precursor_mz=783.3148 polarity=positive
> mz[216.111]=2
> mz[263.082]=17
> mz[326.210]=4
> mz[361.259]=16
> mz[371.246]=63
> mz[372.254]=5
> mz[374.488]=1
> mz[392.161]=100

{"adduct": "[2M+H]+", "formula": "C22H21N3O4", "fragments": "392.161 C22H22N3O4+, 263.082 C16H11N2O2+", "smiles": "Cc1ccc(-c2nnc(-c3ccc(C(=O)N4CCCCC4C(=O)O)cc3)o2)cc1", "instrument": "Bruker timsTOF Pro 2", "collision_energy": "20/40/60 eV combined", "ccs": "278.6"}
